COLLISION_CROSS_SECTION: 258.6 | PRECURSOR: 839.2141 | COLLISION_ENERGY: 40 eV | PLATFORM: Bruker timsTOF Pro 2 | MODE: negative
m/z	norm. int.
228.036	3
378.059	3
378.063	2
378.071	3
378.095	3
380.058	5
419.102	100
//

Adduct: [2M-H]-
Neutral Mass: 420.1104
Formula: C18H20N4O6S
